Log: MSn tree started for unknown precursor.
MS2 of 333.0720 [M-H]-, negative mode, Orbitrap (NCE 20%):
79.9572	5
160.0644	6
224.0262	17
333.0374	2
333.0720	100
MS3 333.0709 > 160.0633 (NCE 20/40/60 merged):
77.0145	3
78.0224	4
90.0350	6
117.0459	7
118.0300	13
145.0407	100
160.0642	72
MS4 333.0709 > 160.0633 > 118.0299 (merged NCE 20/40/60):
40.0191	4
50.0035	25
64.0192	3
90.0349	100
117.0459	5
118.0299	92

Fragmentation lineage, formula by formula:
C16H14FN2O3S- -(C7H6FO2S)-> C9H8N2O- -(C2H4N)-> C7H4NO-
1. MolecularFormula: C16H15FN2O3S
2. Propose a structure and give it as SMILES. CN1C(=O)Cc2cc(NS(=O)(=O)Cc3ccc(F)cc3)ccc21
